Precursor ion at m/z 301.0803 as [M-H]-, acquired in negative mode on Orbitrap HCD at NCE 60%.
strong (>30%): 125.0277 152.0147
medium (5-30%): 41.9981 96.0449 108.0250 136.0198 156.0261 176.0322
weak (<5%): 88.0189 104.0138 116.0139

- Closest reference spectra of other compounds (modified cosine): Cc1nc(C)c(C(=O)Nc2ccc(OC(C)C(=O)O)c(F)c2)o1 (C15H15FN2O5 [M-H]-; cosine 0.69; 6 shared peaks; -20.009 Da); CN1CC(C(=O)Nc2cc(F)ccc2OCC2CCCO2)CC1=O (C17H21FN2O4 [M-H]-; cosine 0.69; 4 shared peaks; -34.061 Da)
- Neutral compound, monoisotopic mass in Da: 302.0878
- Candidate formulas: C12H24Cl2O2S (+0.6 ppm), C13H13F3N2O3 (-0.8 ppm), C9H23N2O3PS2 (-4.0 ppm), C21H15Cl (+4.5 ppm); 28 CHNOPSFCl formulas within 5 ppm
- Predicted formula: C13H13F3N2O3
- Key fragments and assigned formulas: 156.0261 C7H4F2NO-, 125.0277 C6H4FNO-, 108.0250 C6H3FN-, 96.0449 C5H6NO-, 41.9981 CNO-
- double_bond_equivalents: 7
- Elucidated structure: O=C1CCCC(C(=O)Nc2ccc(OC(F)F)c(F)c2)N1
